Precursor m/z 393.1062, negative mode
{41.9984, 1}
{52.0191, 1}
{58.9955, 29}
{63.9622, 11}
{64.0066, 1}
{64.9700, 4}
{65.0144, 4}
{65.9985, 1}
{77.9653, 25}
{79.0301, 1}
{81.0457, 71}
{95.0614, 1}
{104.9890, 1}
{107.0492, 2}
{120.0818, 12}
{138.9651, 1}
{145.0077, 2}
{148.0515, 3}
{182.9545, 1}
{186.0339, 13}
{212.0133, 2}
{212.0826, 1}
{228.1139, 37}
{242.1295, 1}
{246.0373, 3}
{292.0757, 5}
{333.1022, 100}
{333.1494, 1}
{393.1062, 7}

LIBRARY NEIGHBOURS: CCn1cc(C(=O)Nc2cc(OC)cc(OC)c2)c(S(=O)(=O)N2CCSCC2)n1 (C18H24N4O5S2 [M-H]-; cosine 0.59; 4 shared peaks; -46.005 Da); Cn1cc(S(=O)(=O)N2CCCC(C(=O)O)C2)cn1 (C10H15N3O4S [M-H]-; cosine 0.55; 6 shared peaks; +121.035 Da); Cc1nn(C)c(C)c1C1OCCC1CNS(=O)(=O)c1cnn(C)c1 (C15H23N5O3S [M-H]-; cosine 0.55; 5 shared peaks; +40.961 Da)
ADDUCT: [M-H]-
FORMULA: C17H22N4O3S2
PRECURSOR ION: C17H21N4O3S2-
FRAGMENTS: 333.1022 C15H17N4O3S-; 228.1139 C13H14N3O-; 186.0339 C6H8N3O2S-; 120.0818 C8H10N-; 81.0457 C4H5N2-; 77.9653 NO2S-; 63.9622 O2S-; 58.9955 C2H3S-
SMILES: Cc1cc(C)cc(NC(=O)c2cn(C)nc2S(=O)(=O)N2CCSCC2)c1
NAME: N-(3,5-DIMETHYLPHENYL)-1-METHYL-3-(THIOMORPHOLINE-4-SULFONYL)-1H-PYRAZOLE-4-CARBOXAMIDE
INSTRUMENT: Orbitrap ID-X, MSn scans merged into one pseudo-MS2
COLLISION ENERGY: stepped or merged NCE 20/30/40/60
